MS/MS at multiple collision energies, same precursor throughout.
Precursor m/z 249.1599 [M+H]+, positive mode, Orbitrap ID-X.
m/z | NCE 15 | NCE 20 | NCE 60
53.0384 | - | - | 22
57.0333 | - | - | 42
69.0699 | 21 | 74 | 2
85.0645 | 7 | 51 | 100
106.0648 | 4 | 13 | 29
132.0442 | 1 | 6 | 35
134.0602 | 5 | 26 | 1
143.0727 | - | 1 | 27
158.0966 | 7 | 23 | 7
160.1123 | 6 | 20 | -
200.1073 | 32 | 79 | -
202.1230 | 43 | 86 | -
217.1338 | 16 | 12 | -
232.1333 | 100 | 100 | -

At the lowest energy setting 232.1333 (C14H18NO2+) is the base peak; at the highest, 85.0645 (C5H9O+) is.
Formula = C14H20N2O2
Smiles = COC1(CC(=O)Nc2cccc(CN)c2)CCC1
